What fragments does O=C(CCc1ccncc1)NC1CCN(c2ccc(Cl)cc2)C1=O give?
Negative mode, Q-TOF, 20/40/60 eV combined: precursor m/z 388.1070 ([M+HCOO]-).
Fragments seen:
{66.0366 2; 92.0509 12; 98.0248 16; 110.0240 7; 126.0132 2; 132.0801 3; 175.0875 7; 203.0808 3; 342.1013 100; 343.1125 4}
